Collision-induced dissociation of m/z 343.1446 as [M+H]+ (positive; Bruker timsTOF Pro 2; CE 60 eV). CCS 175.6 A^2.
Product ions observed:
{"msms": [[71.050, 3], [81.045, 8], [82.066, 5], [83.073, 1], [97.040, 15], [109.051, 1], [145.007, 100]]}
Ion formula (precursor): C14H23N4O4S+
What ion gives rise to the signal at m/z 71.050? C4H7O+
What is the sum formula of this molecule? C14H22N4O4S
Give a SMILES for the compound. Cn1cc(S(=O)(=O)N2CCC(NC(=O)C3CCCO3)CC2)cn1
Compound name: N-{1-[(1-methyl-1H-pyrazol-4-yl)sulfonyl]piperidin-4-yl}oxolane-2-carboxamide
